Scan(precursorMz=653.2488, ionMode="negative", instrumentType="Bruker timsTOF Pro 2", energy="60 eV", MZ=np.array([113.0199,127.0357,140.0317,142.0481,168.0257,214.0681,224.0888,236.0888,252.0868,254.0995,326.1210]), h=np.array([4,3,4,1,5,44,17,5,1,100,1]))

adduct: [2M-H]-
formula: C16H19F2NO4
fragments: 254.0995 C13H14F2NO2-; 224.0888 C12H12F2NO-; 214.0681 C10H10F2NO2-
smiles: O=C(O)CCN(Cc1ccc(F)c(F)c1)C(=O)CC1CCOC1
